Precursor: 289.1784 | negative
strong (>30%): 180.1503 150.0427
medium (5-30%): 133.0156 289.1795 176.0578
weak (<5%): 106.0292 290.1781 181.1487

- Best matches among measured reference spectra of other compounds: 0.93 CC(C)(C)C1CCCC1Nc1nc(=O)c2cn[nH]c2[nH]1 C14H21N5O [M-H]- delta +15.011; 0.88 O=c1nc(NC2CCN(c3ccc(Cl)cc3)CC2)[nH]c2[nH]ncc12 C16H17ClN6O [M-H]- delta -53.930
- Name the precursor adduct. [M-H]-
- Formula: C14H22N6O
- Peak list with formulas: 176.0578 C7H6N5O-, 150.0427 C5H4N5O-, 133.0156 C5HN4O-
- What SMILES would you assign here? CC1CCN(CC(C)Nc2nc(=O)c3cn[nH]c3[nH]2)CC1
- Which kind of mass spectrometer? Bruker timsTOF Pro 2
- Energy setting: 40 eV
- Collision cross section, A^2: 176.6
